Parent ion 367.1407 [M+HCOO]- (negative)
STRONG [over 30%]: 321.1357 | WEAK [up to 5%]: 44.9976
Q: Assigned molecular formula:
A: C18H18N4O2
Q: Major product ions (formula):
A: 321.1357 C18H17N4O2-
Q: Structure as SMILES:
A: O=C(NCCn1cnc(C2CC2)cc1=O)c1ccc2cc[nH]c2c1
Q: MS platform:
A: Orbitrap ID-X
Q: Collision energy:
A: 15% (normalized)
